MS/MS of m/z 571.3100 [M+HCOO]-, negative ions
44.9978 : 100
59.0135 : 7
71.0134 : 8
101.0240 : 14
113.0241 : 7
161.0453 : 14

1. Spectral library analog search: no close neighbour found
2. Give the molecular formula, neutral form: C28H46O9
3. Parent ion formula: C29H47O11-
4. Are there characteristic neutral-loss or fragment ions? 113.0241 = hexuronic-acid or hexose ring fragment; 59.0135 = acetate or sugar cross-ring ion
5. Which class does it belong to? Lipids and lipid-like molecules > Prenol lipids > Terpene glycosides
6. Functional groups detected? ester, alcohol, glycoside
7. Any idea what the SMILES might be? CC(=O)OC(COC1OC(CO)C(O)C(O)C1O)C1(C)C=C2CCC3C(C)(C)C(O)CCC3(C)C2CC1
8. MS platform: Orbitrap ID-X
9. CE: NCE 30%
